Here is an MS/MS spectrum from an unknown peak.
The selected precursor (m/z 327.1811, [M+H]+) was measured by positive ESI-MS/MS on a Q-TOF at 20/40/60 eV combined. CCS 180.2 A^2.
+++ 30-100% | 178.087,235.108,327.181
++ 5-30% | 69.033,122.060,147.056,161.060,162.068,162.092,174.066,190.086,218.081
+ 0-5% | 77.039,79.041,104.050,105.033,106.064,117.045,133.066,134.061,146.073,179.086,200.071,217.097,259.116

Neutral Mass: 326.1743
Precursor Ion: C18H23N4O2+
Fragments: 218.081 C10H10N4O2+, 200.071 C12H10NO2+, 190.086 C11H12NO2+, 174.066 C9H8N3O+, 162.092 C10H12NO+, 162.068 C8H8N3O+, 122.060 C7H8NO+, 69.033 C4H5O+
Formula: C18H22N4O2
Rdbe: 10
Groups: amide; benzene ring
Smiles: O=C(COc1cccc(-n2cncn2)c1)N(C1CCCC1)C1CC1
